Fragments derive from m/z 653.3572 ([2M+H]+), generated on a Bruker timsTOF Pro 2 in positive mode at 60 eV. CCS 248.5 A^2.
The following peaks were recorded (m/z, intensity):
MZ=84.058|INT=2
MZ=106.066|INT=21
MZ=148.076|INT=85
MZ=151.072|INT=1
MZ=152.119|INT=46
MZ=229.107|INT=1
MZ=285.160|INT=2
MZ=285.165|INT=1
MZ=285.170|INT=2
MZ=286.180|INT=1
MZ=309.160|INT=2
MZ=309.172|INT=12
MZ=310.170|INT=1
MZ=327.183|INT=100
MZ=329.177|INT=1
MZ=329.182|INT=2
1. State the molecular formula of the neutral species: C18H22N4O2
2. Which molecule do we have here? N-(5-cyclopentyl-1H-pyrazol-3-yl)-2-(4-acetamidophenyl)acetamide
3. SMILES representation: CC(=O)Nc1ccc(CC(=O)Nc2cc(C3CCCC3)[nH]n2)cc1
